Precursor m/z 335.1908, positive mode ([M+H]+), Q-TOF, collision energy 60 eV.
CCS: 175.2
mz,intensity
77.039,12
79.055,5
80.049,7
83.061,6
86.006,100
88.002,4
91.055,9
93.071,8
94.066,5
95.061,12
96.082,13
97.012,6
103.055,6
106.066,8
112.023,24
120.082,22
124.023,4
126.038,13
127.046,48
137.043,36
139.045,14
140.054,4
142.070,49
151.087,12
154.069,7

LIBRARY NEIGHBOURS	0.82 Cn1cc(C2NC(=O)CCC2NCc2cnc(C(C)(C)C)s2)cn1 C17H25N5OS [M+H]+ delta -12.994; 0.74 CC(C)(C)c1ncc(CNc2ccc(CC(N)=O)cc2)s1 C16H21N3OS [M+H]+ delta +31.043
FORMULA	C17H26N4OS
SMILES	n1ccc(C2OCCC2CNCc2cnc(C(C)(C)C)s2)n1C
